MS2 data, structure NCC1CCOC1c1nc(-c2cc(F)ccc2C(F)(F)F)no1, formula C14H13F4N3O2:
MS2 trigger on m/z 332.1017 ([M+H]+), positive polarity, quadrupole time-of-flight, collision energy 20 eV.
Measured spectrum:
(71.049,2) <C4H7O+>;
(100.076,7) <C5H10NO+>;
(128.071,5);
(217.039,100) <C9H5F4N2+>;
(314.093,2) <C14H12F4N3O+>;
(315.076,27) <C14H11F4N2O2+>;
(332.102,69) <C14H14F4N3O2+>
